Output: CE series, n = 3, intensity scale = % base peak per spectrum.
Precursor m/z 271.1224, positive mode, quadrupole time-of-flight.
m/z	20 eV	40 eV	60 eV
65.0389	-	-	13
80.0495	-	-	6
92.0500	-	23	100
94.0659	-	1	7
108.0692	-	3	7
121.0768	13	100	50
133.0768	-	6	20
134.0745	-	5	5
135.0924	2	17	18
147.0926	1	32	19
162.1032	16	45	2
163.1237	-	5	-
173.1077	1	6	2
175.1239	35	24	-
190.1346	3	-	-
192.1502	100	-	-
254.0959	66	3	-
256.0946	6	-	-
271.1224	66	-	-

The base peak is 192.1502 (C11H18N3+) when the collision energy is low and 92.0500 (C6H6N+) when it is high.
Adduct: [M+H]+
Which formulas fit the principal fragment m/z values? 254.0959 C11H16N3O2S+, 192.1502 C11H18N3+, 175.1239 C11H15N2+, 162.1032 C9H12N3+, 147.0926 C9H11N2+, 135.0924 C8H11N2+, 133.0768 C8H9N2+, 121.0768 C7H9N2+
From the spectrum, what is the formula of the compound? C11H18N4O2S
Please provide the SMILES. Cc1cccc(N2CCC(NS(N)(=O)=O)CC2)n1
Proposed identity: N-[1-(6-methylpyridin-2-yl)piperidin-4-yl]aminosulfonamide
